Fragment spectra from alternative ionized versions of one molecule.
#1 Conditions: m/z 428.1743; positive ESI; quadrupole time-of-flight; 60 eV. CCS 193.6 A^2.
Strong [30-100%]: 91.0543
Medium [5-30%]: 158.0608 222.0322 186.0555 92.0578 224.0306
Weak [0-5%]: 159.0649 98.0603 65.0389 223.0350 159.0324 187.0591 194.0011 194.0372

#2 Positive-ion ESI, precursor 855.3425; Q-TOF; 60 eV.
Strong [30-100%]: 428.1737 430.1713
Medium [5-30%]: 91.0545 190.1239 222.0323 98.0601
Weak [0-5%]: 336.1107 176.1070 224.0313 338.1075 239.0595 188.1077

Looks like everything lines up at 427.1670 from 428.1743 as [M+H]+, 427.1676 from 855.3425 as [2M+H]+ neutral.
FORMULA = C23H26ClN3O3
FRAGMENTS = from the [M+H]+ precursor, 222.0322 C11H9ClNO2+, 186.0555 C11H8NO2+, 158.0608 C10H8NO+, 98.0603 C5H8NO+, 91.0543 C7H7+
SMILES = c1ccccc1CN1CCOC(CNC(=O)c2ccc(Cl)c(N3CCCC3=O)c2)C1
NAME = N-[(4-benzylmorpholin-2-yl)methyl]-4-chloro-3-(2-oxopyrrolidin-1-yl)benzamide
